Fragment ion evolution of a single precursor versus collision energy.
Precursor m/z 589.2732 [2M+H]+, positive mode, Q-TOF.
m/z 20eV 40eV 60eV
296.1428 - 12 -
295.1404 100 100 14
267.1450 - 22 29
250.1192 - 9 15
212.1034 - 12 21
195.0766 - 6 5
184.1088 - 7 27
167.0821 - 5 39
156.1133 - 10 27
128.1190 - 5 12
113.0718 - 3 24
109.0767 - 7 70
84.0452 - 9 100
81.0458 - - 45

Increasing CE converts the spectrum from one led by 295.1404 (C13H19N4O4+) to one led by 84.0452 (C4H6NO+).
Question: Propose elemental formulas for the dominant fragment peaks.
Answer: 295.1404 C13H19N4O4+; 267.1450 C12H19N4O3+; 250.1192 C12H16N3O3+; 212.1034 C9H14N3O3+; 184.1088 C8H14N3O2+; 167.0821 C8H11N2O2+; 156.1133 C7H14N3O+; 113.0718 C5H9N2O+
Question: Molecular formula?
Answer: C13H18N4O4
Question: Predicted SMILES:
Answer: CCc1noc(COC2CN(C(=O)C3CCC(=O)N3)C2)n1
